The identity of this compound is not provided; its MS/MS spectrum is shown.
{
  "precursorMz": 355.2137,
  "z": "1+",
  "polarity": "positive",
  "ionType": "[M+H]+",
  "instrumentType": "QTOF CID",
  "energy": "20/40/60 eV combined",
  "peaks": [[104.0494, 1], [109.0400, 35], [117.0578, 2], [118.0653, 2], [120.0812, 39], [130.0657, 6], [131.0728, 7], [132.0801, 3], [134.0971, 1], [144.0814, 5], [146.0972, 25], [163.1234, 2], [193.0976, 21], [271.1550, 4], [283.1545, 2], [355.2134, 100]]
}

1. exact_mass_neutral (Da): 354.2056
2. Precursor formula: C20H27N4O2+
3. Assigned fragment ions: 271.1550 C15H19N4O+; 193.0976 C10H13N2O2+; 146.0972 C10H12N+; 144.0814 C10H10N+; 131.0728 C9H9N+; 130.0657 C9H8N+; 120.0812 C8H10N+; 109.0400 C5H5N2O+
4. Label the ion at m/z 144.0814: C10H10N+
5. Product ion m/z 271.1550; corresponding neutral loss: C5H8O
6. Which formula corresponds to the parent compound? C20H26N4O2
7. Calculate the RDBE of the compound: 10
8. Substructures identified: amide; pyridine; piperidine; pyrazole
9. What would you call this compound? 4-{1-[5-methyl-1-(oxan-4-yl)-1H-pyrazole-4-carbonyl]piperidin-3-yl}pyridine
10. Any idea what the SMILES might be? Cc1c(C(=O)N2CCCC(c3ccncc3)C2)cnn1C1CCOCC1
